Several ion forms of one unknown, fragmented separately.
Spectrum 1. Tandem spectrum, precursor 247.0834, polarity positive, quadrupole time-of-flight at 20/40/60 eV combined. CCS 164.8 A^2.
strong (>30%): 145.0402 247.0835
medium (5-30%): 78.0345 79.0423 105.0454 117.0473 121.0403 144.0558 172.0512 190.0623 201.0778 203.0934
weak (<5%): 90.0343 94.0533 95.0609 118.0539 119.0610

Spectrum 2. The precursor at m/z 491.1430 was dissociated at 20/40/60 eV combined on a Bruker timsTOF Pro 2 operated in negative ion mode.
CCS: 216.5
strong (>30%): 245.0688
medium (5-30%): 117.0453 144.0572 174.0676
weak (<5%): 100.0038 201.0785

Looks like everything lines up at 246.0761 from 247.0834 as [M+H]+; 246.0751 from 491.1430 as [2M-H]- neutral.
1. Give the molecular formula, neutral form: C11H10N4O3
2. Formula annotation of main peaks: from the [M+H]+ precursor, 203.0934 C10H11N4O+, 201.0778 C10H9N4O+, 172.0512 C9H6N3O+, 79.0423 C5H5N+, 78.0345 C5H4N+
3. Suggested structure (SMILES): O=C(O)CNC(=O)c1cnn(-c2cccnc2)c1
4. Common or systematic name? 2-{[1-(pyridin-3-yl)-1H-pyrazol-4-yl]formamido}acetic acid
